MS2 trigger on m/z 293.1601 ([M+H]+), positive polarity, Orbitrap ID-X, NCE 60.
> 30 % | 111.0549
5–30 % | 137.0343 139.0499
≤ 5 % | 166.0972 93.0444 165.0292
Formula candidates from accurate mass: C9H21ClN8O (+0.5 ppm), C9H20F4N4O2 (+2.0 ppm), C13H24O7 (+2.1 ppm), C14H20N4O3 (-2.5 ppm); 8 CHNOPSFCl formulas within 5 ppm. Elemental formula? C14H20N4O3. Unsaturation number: 7. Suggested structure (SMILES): CN(C)C(=O)c1cc(NC(=O)NC2(C)CCOC2)ccn1.
